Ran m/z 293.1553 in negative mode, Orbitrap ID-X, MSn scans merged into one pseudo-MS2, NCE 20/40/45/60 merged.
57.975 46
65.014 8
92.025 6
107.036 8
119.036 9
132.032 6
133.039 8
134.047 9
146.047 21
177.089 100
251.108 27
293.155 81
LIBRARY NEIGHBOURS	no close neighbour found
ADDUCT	[M-H]-
FORMULA	C13H22N6S
RDBE	6
SMILES	CCCNc1nc(SCCC)nc2c1cnn2CCN
